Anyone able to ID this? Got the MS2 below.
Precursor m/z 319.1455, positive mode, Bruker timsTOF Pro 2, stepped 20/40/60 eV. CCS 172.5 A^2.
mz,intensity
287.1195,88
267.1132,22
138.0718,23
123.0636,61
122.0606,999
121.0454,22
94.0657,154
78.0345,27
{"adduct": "[M+H]+", "neutral_mass": "318.1380", "formula": "C17H19FN2O3", "rdbe": "9", "smiles": "COC(C)(C(=O)NCc1ccc(C)[nH]c1=O)c1ccccc1F"}
